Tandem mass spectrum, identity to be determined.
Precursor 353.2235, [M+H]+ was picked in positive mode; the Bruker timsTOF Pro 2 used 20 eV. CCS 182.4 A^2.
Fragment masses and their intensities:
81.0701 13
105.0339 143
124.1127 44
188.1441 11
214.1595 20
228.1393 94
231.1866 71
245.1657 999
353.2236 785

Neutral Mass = 352.2151
Precursor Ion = C22H29N2O2+
Fragments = 245.1657 C15H21N2O+, 231.1866 C15H23N2+, 228.1393 C15H18NO+, 124.1127 C8H14N+, 105.0339 C7H5O+
Diagnostic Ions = 105.0339 = benzoyl
Formula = C22H28N2O2
Rdbe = 10
Groups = amide; benzene ring; piperidine; alkyne
Smiles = C#CCCCCC(=O)NC1(C2CCN(C(=O)c3ccccc3)CC2)CC1
